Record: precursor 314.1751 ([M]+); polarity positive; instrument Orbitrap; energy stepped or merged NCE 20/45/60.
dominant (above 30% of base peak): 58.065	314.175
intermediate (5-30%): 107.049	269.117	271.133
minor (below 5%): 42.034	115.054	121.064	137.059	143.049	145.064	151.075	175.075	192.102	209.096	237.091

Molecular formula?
C19H24NO3+
Which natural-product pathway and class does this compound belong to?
Alkaloids > Tyrosine alkaloids
Contained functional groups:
phenol; methoxy; quaternary ammonium; benzene ring
Library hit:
Magnocurarine
Suggested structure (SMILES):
COc1cc2c(cc1O)C(Cc1ccc(O)cc1)[N+](C)(C)CC2
